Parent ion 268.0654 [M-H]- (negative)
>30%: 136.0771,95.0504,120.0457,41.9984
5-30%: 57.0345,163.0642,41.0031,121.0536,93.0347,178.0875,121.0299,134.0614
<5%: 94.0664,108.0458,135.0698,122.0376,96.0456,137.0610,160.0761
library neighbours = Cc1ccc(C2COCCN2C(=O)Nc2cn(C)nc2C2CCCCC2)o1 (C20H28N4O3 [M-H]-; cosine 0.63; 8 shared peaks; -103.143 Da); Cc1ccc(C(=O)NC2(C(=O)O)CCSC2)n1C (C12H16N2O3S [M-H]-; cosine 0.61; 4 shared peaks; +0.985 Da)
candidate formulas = C12H15NO4S (+1.8 ppm), C10H17F2NOS2 (+2.7 ppm), C13H11N5S (-3.1 ppm), C14H17Cl2N (-4.2 ppm); 10 CHNOPSFCl formulas within 5 ppm
formula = C12H15NO4S
smiles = Cc1cc(C(=O)NC2(C(=O)O)CCSC2)c(C)o1
instrument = Orbitrap ID-X
collision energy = NCE 60%
